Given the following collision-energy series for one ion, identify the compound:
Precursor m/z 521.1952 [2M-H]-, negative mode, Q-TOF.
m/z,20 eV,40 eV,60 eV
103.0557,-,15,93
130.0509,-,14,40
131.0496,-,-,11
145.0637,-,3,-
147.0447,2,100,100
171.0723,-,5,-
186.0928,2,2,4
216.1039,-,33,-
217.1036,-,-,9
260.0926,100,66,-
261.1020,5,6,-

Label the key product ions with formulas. 260.0926 C14H14NO4-, 216.1039 C13H14NO2-, 131.0496 C9H7O-, 130.0509 C5H8NO3-, 103.0557 C8H7-. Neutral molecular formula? C14H15NO4. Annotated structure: O=C(O)C1COCCN1C(=O)C1Cc2ccccc21.
